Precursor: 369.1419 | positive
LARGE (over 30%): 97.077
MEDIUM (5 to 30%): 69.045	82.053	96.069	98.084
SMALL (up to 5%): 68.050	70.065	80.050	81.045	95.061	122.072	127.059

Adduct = [M+H]+
Candidate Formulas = C16H24N4O2S2 (+1.5 ppm), C15H26ClFN2O3S (+2.6 ppm), C16H18F6N2O (+6.2 ppm); 103 CHNOPSFCl formulas within 10 ppm
Formula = C16H24N4O2S2
Groups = tertiary amine, sulfonamide, piperazine, thiophene, imidazole
Smiles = C(C)(C)(C)c1ccc(S(=O)(=O)N2CCN(C)C(c3ncc[nH]3)C2)s1
Instrument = Bruker timsTOF Pro 2
Collision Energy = 60 eV
Ccs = 187.9
